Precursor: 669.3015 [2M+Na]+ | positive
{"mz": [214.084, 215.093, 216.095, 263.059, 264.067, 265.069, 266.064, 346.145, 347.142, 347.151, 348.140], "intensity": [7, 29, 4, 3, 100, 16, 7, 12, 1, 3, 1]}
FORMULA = C17H25NO3S
SMILES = CCOc1cccc(CNC(=O)CS(=O)C2CCCCC2)c1
INSTRUMENT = Bruker timsTOF Pro 2
COLLISION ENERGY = 60 eV
CCS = 257.6
